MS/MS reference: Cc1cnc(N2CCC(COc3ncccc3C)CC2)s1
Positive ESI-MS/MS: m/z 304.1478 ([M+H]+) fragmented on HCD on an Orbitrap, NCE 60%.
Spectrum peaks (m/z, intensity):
Mz 69.033 Int 26 = C4H5O+
Mz 100.021 Int 25 = C4H6NS+
Mz 115.032 Int 36 = C4H7N2S+
Mz 127.032 Int 100 = C5H7N2S+
Mz 134.040 Int 30
Mz 141.048 Int 40 = C6H9N2S+
Mz 166.056 Int 25 = C8H10N2S+
Mz 195.095 Int 100 = C10H15N2S+
